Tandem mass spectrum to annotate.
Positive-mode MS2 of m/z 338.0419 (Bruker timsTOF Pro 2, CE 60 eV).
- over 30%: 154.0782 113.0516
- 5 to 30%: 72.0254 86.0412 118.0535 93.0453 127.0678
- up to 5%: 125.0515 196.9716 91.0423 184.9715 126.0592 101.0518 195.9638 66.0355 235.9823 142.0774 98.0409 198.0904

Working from [M+H]+: M = 338.0419 - 1.0073 = 337.0346 Da.
Elemental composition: C13H13BrFN5, +2.3 ppm, RDBE 9.
Formulas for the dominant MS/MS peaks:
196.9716 C7H6BrN2+, loss of C6H8FN3
154.0782 C7H9FN3+, loss of C6H5BrN2
127.0678 C6H8FN2+, loss of C7H6BrN3
125.0515 C6H6FN2+, loss of C7H8BrN3
113.0516 C5H6FN2+, loss of C8H8BrN3
93.0453 C5H5N2+, loss of C8H9BrFN3
We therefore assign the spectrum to Cc1nc(C)c(F)c(N2CC(c3ncc(Br)cn3)C2)n1, a compound of formula C13H13BrFN5.
